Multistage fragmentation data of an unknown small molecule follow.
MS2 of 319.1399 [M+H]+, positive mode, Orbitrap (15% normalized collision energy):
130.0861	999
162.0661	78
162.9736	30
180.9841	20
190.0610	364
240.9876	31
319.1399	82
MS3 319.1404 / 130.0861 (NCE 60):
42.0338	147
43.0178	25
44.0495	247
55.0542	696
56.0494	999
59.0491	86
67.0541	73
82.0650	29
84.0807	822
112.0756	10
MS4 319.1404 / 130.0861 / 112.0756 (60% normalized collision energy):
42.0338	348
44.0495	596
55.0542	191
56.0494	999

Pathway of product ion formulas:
C15H19N4O4+, minus C9H7N3O2 gives C6H12NO2+, minus H2O gives C6H10NO+
FORMULA	C15H18N4O4
SMILES	Cc1nc2cc[nH]n2c(=O)c1CC(=O)N1CCCC(C(=O)O)C1
